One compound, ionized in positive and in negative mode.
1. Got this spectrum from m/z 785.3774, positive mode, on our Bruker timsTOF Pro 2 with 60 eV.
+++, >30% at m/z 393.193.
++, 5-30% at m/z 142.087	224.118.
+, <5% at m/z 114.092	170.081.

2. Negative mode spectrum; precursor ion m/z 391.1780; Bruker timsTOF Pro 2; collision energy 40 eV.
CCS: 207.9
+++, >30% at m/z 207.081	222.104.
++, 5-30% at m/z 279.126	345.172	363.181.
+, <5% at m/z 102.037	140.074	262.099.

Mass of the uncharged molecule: 392.1851 from 785.3774 as [2M+H]+; 392.1853 from 391.1780 as [M-H]-.
{"formula": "C22H24N4O3", "fragments": "from the [M-H]- precursor, 363.181 C21H23N4O2-, 345.172 C21H21N4O-, 279.126 C16H15N4O-, 222.104 C14H12N3-", "smiles": "Cn1c(-c2ccc(NC(=O)CN3CCCCC(O)C3=O)cc2)nc2ccccc21"}
